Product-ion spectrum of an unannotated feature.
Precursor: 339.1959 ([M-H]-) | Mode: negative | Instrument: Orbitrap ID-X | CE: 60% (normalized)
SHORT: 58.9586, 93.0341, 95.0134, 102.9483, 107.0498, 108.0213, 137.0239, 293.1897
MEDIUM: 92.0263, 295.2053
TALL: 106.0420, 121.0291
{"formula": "C22H28O3", "class": "Phenylpropanoids and polyketides / Stilbenes", "smiles": "CCCCCCCc1ccc(CCc2cccc(O)c2C(=O)O)cc1"}
